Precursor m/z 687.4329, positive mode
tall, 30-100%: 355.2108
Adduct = [2M+Na]+
Formula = C18H28N4O2
Instrument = Bruker timsTOF Pro 2
Collision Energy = 20 eV
Ccs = 257.3
